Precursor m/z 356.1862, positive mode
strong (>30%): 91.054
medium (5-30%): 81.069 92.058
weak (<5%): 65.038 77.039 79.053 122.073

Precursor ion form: [M+H]+. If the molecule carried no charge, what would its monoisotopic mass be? 355.1784. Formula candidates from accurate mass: C21H25NO4 (+1.6 ppm), C16H25F4NO3 (+5.3 ppm), C11H24ClF2N9 (-6.2 ppm); 43 CHNOPSFCl formulas within 10 ppm. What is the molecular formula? C21H25NO4. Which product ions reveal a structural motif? 91.054 = benzyl/tropylium. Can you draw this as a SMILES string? O=C(COc1ccc(OCc2ccccc2)cc1)NC1CCC(O)CC1. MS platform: Bruker timsTOF Pro 2. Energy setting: 60 eV. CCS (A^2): 200.8.
